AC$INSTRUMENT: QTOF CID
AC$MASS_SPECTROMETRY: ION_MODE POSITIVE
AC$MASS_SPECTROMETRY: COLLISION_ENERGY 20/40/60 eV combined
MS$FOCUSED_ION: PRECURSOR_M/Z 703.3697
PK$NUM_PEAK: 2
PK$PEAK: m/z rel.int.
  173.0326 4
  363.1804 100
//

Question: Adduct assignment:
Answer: [2M+Na]+
Question: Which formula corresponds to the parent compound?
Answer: C19H24N4O2
Question: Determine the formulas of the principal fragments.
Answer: 173.0326 C7H6N2NaO2+
Question: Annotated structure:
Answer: Cc1nc(C(=O)NC(c2cccnc2)C2CCCCC2)c(=O)[nH]c1C
